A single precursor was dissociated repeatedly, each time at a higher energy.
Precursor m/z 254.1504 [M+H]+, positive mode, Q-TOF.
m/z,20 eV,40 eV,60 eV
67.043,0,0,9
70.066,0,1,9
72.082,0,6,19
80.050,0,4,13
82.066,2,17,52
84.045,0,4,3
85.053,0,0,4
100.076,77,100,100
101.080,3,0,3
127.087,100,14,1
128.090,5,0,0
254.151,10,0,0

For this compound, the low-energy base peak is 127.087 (C6H11N2O+) and the high-energy base peak is 100.076 (C5H10NO+).
Question: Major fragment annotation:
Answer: 127.087 C6H11N2O+, 100.076 C5H10NO+, 82.066 C5H8N+, 80.050 C5H6N+, 72.082 C4H10N+
Question: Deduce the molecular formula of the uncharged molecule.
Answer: C12H19N3O3
Question: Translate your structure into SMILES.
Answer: Cc1cc(CN(C)C(=O)C2NCCOC2C)no1
